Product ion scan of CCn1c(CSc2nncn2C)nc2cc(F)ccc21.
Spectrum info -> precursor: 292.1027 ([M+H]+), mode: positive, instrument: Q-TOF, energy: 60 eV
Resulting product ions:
75.0239 5
83.0299 33
95.0297 41
108.0250 8
109.0456 58 C7H6F+
110.0414 41
116.0503 5
122.0409 59
123.0395 5
135.0490 21
137.0519 42 C7H6FN2+
149.0515 100 C8H6FN2+
150.0590 25 C8H7FN2+
151.0672 18 C8H8FN2+
161.0521 16 C9H6FN2+
162.0593 16 C9H7FN2+
175.0674 18 C10H8FN2+
177.0831 30 C10H10FN2+
